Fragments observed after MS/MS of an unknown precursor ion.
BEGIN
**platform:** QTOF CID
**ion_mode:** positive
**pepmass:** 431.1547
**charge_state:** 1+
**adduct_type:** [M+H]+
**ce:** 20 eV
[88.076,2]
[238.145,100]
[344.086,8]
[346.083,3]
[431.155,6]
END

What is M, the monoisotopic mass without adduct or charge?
430.1471
Ion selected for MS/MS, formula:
C20H26ClF2N2O4+
Main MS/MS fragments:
344.086 C16H17ClF2NO3+
Assign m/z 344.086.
C16H17ClF2NO3+
Which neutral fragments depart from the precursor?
C4H9NO (morpholine) to 344.086
Formula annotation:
C20H25ClF2N2O4
Number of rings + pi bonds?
8
Functional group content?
amide; benzene ring; morpholine; aryl chloride
Can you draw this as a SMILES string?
FC(F)Oc1ccc(NC(=O)CC2(CC(=O)N3CCOCC3)CCCC2)cc1Cl
